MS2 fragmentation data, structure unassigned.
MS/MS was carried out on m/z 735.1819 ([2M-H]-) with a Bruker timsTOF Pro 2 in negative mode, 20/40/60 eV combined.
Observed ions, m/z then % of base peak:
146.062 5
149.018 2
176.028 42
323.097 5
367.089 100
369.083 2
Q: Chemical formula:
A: C18H16N4O3S
Q: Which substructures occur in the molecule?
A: carboxylic acid, amide, benzene ring, piperazine, thiophene, pyrimidine
Q: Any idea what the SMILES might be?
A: O=C(O)c1cccc(C(=O)N2CCN(c3ncnc4sccc34)CC2)c1
